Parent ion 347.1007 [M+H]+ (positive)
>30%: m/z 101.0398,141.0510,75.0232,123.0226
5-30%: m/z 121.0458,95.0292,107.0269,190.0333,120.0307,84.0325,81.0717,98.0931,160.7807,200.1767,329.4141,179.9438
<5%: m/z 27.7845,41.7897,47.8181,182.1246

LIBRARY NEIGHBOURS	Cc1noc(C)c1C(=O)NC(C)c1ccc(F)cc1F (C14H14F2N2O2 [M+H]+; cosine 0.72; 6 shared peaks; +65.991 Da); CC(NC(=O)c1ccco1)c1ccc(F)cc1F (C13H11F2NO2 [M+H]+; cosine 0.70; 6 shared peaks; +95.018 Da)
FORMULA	C18H13F3N2O2
PRECURSOR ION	C18H14F3N2O2+
GROUPS	amide; benzene ring; aryl fluoride
SMILES	N(C(=O)c1cc(-c2ccccc2F)on1)C(C)c1ccc(F)c(F)c1
NAME	N-[1-(3,4-difluorophenyl)ethyl]-5-(2-fluorophenyl)-1,2-oxazole-3-carboxamide
INSTRUMENT	Bruker timsTOF Pro 2
COLLISION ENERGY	60 eV
CCS	256.9
